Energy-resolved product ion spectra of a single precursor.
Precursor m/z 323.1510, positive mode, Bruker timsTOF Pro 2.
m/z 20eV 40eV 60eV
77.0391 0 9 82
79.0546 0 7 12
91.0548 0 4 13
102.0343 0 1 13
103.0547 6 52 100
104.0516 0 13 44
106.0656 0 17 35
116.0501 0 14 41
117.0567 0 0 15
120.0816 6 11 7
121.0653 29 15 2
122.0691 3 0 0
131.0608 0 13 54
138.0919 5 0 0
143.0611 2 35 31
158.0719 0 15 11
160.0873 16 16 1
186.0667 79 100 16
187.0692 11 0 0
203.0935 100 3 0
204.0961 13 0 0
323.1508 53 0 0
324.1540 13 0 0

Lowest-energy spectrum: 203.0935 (C10H11N4O+) on top. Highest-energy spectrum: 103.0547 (C8H7+) on top.
Name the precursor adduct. [M+H]+
MS2 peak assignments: 203.0935 C10H11N4O+, 186.0667 C10H8N3O+, 160.0873 C9H10N3+, 158.0719 C9H8N3+, 143.0611 C9H7N2+, 131.0608 C8H7N2+, 121.0653 C8H9O+, 120.0816 C8H10N+
Deduce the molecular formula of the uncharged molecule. C18H18N4O2
Structure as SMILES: O=C(Nc1cnn(-c2ccccc2)c1)NC(CO)c1ccccc1
